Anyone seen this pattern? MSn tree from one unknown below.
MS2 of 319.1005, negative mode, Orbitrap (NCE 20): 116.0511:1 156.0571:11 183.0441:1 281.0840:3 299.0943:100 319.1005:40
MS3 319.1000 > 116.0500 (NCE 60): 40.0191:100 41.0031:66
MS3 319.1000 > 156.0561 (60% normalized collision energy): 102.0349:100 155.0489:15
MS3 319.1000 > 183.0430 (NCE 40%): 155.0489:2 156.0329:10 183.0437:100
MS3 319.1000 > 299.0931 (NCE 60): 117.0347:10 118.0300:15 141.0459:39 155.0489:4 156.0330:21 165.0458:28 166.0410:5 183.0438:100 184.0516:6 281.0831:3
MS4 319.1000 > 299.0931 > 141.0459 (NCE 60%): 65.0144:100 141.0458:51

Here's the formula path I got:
C18H12FN4O- -(C10H6FN3O)-> C8H6N-
C18H12FN4O- -(C9H6FNO)-> C9H6N3-
C18H12FN4O- -(C8H7FN)-> C10H5N3O-
C18H12FN4O- -(FH)-> C18H11N4O- -(C9H6N2O)-> C9H5N2-
{"adduct": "[M-H]-", "formula": "C18H13FN4O", "smiles": "Cc1c(C#N)cccc1C(=O)Nc1cn[nH]c1-c1ccccc1F", "name": "3-cyano-N-[3-(2-fluorophenyl)-1H-pyrazol-4-yl]-2-methylbenzamide"}
